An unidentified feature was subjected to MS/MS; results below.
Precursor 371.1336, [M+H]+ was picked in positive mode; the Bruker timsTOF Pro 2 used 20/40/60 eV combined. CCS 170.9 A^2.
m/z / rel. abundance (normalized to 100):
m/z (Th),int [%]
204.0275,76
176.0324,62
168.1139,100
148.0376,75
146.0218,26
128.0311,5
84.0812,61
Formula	C16H17F3N4O3
Smiles	Cc1nc(C2CCCCN2C(=O)Cn2cccc(C(F)(F)F)c2=O)no1
